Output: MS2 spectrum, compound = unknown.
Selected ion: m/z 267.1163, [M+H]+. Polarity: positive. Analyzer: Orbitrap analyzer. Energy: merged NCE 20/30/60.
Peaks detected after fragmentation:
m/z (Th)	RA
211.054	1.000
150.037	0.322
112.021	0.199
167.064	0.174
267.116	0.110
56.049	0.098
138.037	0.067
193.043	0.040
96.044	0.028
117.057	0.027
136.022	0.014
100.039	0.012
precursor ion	C13H19N2O2S+
neutral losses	C4H8 (butene) to 211.054; C5H8O2 (C5H8O2 (Boc group as isobutene + CO2)) to 167.064
formula	C13H18N2O2S
rdbe	6
smiles	CC(C)(C)OC(=O)N1CC(Sc2ccccn2)C1
name	TERT-BUTYL 3-(PYRIDIN-2-YLTHIO)AZETIDINE-1-CARBOXYLATE
